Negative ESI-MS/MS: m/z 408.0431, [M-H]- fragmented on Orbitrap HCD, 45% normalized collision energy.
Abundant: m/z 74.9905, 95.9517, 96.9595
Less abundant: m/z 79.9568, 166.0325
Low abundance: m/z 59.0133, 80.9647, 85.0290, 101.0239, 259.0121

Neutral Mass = 409.0501
Fragments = 166.0325 C8H8NOS-; 96.9595 HO4S-; 95.9517 O4S-; 79.9568 O3S-; 74.9905 C2H3OS-
Diagnostic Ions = 96.9595 = hydrogen sulfate, 79.9568 = SO3 radical anion
Formula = C14H19NO9S2
Class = Organic oxygen compounds > Organooxygen compounds
Np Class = Amino acids and Peptides; Amino acid glycosides; Glucosinolates
Groups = alcohol; thioether; benzene ring
Smiles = O=S(=O)(O)ON=C(Cc1ccccc1)SC1OC(CO)C(O)C(O)C1O
Name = Glucotropaeolin
